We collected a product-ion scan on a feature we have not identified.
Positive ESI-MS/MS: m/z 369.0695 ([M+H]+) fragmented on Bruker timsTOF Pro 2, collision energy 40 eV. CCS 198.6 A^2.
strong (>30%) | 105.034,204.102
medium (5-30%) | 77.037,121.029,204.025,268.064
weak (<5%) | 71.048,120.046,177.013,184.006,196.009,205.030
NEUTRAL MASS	368.0613
PRECURSOR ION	C14H17N4O4S2+
FRAGMENTS	268.064 C12H14NO4S+; 120.046 C7H6NO+; 105.034 C7H5O+; 77.037 C6H5+
DIAGNOSTIC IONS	105.034 = benzoyl; 77.037 = phenyl
FORMULA	C14H16N4O4S2
RDBE	9
SMILES	O=C(Nc1nncs1)c1ccc(S(=O)(=O)NCC2CCCO2)cc1
NAME	4-{[(oxolan-2-yl)methyl]sulfamoyl}-N-(1,3,4-thiadiazol-2-yl)benzamide
